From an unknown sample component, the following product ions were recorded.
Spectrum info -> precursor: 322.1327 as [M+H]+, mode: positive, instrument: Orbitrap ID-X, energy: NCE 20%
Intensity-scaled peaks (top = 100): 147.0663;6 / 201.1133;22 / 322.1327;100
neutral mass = 321.1259
precursor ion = C14H20N5O2S+
fragments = 201.1133 C11H13N4+; 147.0663 C7H7N4+
formula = C14H19N5O2S
rdbe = 8
smiles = O=S(=O)(NC1CCN(c2nccn3nccc23)CC1)C1CC1
